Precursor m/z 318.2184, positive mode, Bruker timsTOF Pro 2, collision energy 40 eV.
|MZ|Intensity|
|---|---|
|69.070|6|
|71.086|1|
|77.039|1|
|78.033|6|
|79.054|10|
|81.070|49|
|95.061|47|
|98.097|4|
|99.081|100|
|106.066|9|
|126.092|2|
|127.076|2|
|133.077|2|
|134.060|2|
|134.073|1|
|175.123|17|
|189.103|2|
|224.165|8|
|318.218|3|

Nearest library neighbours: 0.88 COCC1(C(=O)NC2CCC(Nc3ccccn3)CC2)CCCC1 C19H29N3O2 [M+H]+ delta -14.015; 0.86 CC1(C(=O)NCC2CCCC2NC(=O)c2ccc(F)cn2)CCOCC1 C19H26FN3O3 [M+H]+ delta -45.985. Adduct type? [M+H]+. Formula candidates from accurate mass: C18H27N3O2 (+2.5 ppm), C15H31N3O2S (-8.1 ppm), C15H28F5N (-9.7 ppm); 12 CHNOPSFCl formulas within 10 ppm. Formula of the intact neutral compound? C18H27N3O2. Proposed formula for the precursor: C18H28N3O2+. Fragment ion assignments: 99.081 C6H11O+, 95.061 C5H7N2+, 81.070 C6H9+. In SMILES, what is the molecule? C1COCCC1(C)C(=O)NC1CCC(Nc2ccccn2)CC1.
